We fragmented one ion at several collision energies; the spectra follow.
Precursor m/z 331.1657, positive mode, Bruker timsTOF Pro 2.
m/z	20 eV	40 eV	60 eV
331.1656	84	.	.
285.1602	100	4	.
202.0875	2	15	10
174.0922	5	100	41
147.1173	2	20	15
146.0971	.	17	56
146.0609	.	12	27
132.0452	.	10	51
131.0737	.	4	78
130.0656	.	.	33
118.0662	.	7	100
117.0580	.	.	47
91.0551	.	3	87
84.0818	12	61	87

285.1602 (C17H21N2O2+) is most intense at low collision energy but is overtaken by 118.0662 (C8H8N+) at high collision energy.
Adduct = [M+H]+
Fragments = 285.1602 C17H21N2O2+; 202.0875 C12H12NO2+; 174.0922 C11H12NO+; 146.0971 C10H12N+; 146.0609 C9H8NO+; 132.0452 C8H6NO+; 131.0737 C9H9N+; 130.0656 C9H8N+
Formula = C18H22N2O4
Smiles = Cc1ccc(N2CCC(C(=O)N3CCC(C)(C(=O)O)C3)C2=O)cc1
